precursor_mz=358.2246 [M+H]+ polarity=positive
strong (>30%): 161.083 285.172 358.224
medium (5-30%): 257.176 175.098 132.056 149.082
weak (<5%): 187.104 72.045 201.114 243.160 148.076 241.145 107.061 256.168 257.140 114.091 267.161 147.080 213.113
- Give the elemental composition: C19H27N5O2
- Precursor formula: C19H28N5O2+
- Exercise: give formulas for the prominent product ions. 285.172 C16H21N4O+, 257.176 C15H21N4+, 175.098 C9H11N4+, 161.083 C8H9N4+, 149.082 C7H9N4+, 132.056 C7H6N3+
- Report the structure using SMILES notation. O1C(C(=O)N(C)C)CCC1C1CCN(c2nc(C)nc3[nH]ccc23)CC1
- Assigned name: (2R,5S)-N,N-dimethyl-5-(1-{2-methyl-7H-pyrrolo[2,3-d]pyrimidin-4-yl}piperidin-4-yl)oxolane-2-carboxamide
- Instrument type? Bruker timsTOF Pro 2
- Collision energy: 40 eV
- Collision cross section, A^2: 180.8
